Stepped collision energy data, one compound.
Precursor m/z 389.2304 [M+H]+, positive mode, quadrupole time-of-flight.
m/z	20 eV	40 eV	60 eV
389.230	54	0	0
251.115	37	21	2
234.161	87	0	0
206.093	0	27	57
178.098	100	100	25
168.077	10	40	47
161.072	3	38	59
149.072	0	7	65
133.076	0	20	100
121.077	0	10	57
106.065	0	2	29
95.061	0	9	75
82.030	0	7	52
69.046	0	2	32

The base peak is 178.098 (C9H12N3O+) when the collision energy is low and 133.076 (C8H9N2+) when it is high.
Fragments	251.115 C11H15N4O3+, 234.161 C13H20N3O+, 206.093 C10H12N3O2+, 178.098 C9H12N3O+, 168.077 C7H10N3O2+, 161.072 C9H9N2O+, 149.072 C8H9N2O+, 133.076 C8H9N2+
Formula	C19H28N6O3
Smiles	Cn1cc(C2C(CNc3cc(=O)n(C)c(=O)n3C)CC(=O)N2C(C)(C)C)cn1
